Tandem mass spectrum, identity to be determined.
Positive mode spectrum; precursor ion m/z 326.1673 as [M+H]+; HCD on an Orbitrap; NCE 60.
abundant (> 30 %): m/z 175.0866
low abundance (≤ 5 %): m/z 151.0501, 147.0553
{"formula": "C16H21F2N3O2", "smiles": "O=C(Nc1cnc2c(c1)CCCC2)N1CCC(F)(F)C(CO)C1"}
